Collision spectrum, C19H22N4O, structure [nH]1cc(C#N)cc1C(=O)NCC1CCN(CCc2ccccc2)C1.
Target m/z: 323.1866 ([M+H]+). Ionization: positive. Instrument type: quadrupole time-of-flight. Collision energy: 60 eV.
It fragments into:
77.039 ... 26
79.055 ... 29
84.081 ... 3
103.055 ... 36
105.071 ... 100
119.023 ... 2
188.144 ... 3
205.171 ... 2
Collision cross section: 188.0
